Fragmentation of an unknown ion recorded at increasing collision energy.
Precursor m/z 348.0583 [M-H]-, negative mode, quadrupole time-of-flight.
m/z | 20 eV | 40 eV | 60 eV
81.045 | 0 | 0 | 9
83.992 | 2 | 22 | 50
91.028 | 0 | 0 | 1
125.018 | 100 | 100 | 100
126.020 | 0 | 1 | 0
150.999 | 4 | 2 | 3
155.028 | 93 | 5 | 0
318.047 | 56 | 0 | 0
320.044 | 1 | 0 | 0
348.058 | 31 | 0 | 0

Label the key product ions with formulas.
318.047 C15H13ClN3OS-, 155.028 C6H7N2OS-, 125.018 C5H5N2S-, 83.992 C3H2NS-
Elemental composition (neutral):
C16H16ClN3O2S
Deduced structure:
O=C(Nc1nc2c(s1)COCC2)NC1(c2cccc(Cl)c2)CC1
